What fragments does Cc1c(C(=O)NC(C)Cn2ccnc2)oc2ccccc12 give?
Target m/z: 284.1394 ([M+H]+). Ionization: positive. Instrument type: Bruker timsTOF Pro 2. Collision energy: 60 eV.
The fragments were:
{103.0544, 100}, {159.0448, 68}, {77.0386, 52}, {131.0498, 13}, {115.0545, 12}, {102.0467, 6}, {89.0379, 2}
Ion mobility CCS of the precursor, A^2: 171.5
